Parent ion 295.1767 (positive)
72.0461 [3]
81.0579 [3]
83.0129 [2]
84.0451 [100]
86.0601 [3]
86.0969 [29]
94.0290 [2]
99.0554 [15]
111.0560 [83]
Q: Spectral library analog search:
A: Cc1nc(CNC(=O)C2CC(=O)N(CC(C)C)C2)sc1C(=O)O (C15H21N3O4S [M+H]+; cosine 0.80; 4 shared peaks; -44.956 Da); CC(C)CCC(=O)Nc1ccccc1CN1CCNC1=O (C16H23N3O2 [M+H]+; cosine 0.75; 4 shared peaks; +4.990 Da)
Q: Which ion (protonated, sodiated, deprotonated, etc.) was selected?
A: [M+H]+
Q: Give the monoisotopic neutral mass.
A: 294.1692
Q: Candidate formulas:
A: C14H22N4O3 (+0.8 ppm), C13H26O7 (+5.3 ppm), C12H19FN8 (-7.6 ppm), C12H21F3N4O (+9.1 ppm), C10H18N10O (+9.9 ppm); 15 CHNOPSFCl formulas within 10 ppm
Q: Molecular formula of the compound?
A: C14H22N4O3
Q: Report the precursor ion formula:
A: C14H23N4O3+
Q: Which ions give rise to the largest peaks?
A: 111.0560 C5H7N2O+; 99.0554 C4H7N2O+; 86.0969 C5H12N+; 86.0601 C4H8NO+; 84.0451 C4H6NO+; 72.0461 C3H6NO+
Q: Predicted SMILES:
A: O=C(NCCc1nc(C)no1)C1CC(=O)N(CC(C)C)C1
Q: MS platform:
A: Bruker timsTOF Pro 2
Q: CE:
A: 60 eV
Q: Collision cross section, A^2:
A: 163.4
